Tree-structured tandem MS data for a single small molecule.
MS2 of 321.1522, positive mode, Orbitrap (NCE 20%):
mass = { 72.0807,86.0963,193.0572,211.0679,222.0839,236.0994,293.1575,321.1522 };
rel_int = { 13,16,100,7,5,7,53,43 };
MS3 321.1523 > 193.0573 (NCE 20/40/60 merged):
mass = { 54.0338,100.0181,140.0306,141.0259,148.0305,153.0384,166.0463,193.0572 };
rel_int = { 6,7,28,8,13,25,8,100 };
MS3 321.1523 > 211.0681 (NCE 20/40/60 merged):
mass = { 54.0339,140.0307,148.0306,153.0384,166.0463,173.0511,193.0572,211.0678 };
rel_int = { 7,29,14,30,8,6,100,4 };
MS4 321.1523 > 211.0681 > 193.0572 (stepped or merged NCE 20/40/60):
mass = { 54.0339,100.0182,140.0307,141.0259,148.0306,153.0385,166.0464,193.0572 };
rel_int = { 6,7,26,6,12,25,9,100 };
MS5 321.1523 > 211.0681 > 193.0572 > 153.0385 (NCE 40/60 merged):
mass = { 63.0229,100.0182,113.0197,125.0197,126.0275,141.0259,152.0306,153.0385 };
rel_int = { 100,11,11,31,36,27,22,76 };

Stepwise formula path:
C16H19F2N4O+ -(C6H12N2O)-> C10H7F2N2+
- Anyone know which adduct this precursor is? [M+H]+
- Based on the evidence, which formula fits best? C16H18F2N4O
- Identify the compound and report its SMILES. CC1CN(Cc2ccn(-c3c(F)cccc3F)n2)CC(=O)N1C
